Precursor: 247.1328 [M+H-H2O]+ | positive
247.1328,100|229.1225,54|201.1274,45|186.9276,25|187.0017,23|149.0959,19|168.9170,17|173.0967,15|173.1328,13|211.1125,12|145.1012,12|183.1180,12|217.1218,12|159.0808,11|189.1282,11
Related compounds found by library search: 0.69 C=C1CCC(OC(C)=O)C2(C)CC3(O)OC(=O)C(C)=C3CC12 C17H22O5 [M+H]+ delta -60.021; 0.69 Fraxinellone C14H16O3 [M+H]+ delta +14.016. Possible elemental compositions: C15H20O4 (-0.3 ppm), C10H21ClN4O2 (+3.0 ppm), C16H21FS (+4.9 ppm); 8 CHNOPSFCl formulas within 5 ppm. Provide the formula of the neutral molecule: C15H20O4. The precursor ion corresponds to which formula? C15H19O3+. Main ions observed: 229.1225 C15H17O2+, 211.1125 C15H15O+, 201.1274 C14H17O+, 183.1180 C14H15+, 173.1328 C13H17+, 173.0967 C12H13O+, 149.0959 C10H13O+, 145.1012 C11H13+. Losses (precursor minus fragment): H2O (water) to 229.1225; H4O2 (two waters) to 211.1125; CH2O2 (formic acid (or H2O + CO)) to 201.1274. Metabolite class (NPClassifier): Terpenoids; Sesquiterpenoids; Secogermacrane sesquiterpenoids. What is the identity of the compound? (4R)-3-methylidene-4-[(E)-3-methyl-4-(4-methyl-5-oxooxolan-2-yl)but-2-enyl]oxolan-2-one. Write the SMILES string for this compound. C=C1C(=O)OCC1CC=C(C)CC1CC(C)C(=O)O1. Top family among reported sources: Asteraceae. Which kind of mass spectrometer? Orbitrap ID-X. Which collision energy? 20% (normalized).
